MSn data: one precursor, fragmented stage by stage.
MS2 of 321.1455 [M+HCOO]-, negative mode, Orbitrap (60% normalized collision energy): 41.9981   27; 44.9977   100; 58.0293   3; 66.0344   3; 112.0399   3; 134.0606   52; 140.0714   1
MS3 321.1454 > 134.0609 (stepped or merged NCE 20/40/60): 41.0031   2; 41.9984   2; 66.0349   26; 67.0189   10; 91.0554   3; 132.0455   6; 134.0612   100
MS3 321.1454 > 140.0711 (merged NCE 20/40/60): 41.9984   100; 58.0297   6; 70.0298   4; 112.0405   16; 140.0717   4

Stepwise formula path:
C16H21N2O5- -(C8H13NO4)-> C8H8NO-
C16H21N2O5- -(C9H11NO3)-> C7H10NO2-
Identify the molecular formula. C15H20N2O3. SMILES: O=C(NCCC1(O)CCC1)Nc1cccc2c1CCO2.
